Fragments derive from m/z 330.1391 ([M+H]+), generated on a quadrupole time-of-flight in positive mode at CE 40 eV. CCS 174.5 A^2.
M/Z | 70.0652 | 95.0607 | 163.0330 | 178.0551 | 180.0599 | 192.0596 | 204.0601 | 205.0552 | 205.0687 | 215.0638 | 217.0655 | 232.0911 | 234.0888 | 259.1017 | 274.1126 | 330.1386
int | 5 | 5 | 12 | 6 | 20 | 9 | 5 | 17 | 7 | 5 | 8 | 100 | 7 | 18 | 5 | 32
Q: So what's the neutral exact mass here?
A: 329.1310
Q: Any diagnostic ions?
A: 70.0652 = pyrrolinium (proline/pyrrolidine immonium)
Q: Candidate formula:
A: C16H19N5OS
Q: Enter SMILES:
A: CCc1nc(C2CCCN2c2ncnc3sc(CC)cc23)no1
